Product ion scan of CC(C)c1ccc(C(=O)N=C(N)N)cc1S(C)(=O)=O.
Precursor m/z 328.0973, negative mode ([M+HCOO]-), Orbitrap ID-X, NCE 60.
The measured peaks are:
41.014,0.12 CHN2-
41.998,1.00 CNO-
44.998,0.24
63.962,0.04 O2S-
78.985,0.15 CH3O2S-
